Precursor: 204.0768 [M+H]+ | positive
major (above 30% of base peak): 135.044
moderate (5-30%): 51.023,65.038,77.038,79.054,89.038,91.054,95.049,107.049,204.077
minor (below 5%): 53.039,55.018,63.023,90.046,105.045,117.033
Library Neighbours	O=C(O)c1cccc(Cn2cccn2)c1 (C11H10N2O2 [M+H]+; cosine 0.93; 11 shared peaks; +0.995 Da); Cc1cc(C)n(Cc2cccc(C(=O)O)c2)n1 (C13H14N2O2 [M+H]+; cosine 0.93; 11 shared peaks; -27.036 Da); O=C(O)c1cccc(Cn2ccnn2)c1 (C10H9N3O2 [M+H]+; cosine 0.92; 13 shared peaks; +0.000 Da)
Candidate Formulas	C10H9N3O2 (+0.2 ppm), C7H13ClF3N (+3.3 ppm), C5H12F3N3S (-4.3 ppm); 4 CHNOPSFCl formulas within 5 ppm
Formula	C10H9N3O2
Fragments	135.044 C8H7O2+, 107.049 C7H7O+, 95.049 C6H7O+, 79.054 C6H7+, 77.038 C6H5+
Smiles	O=C(O)c1cccc(Cn2cncn2)c1
Instrument	Orbitrap ID-X, MSn scans merged into one pseudo-MS2
Collision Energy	merged NCE 20/30/40/60
